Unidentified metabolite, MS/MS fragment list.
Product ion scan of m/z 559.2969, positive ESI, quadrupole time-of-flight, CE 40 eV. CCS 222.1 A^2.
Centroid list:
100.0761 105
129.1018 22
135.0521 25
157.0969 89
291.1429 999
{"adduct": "[2M+Na]+", "formula": "C12H20N4O3", "smiles": "CCCc1nc(CN2CCOC(C)C2C(N)=O)no1"}
